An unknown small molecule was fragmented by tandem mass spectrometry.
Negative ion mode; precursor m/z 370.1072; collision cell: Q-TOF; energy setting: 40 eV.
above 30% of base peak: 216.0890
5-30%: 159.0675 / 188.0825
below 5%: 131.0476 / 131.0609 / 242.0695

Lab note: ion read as [M+Cl]-, so M = 370.1072 - 34.9694 = 335.1378 Da.
Taking C18H17N5O2 from the 45 candidates at 10 ppm (-1.3 ppm error, RDBE 13).
Fragment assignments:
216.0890 C10H10N5O-, loss of C8H7ClO
159.0675 C8H7N4-, loss of C10H10ClNO2
Q: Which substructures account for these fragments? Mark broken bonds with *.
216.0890 *NCC(=O)Nc1ccc(-c2nnc[nH]2)cc1
159.0675 *Nc1ccc(-c2nnc[nH]2)cc1
The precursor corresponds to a C18H17N5O2 species with structure O=C(Cc1ccccc1)NCC(=O)Nc1ccc(-c2nnc[nH]2)cc1.
